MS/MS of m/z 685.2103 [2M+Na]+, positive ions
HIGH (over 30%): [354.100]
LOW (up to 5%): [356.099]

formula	C15H17N5O2S
precursor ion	C30H34N10NaO4S2+
instrument	Bruker timsTOF Pro 2
collision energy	40 eV
ccs	254.9
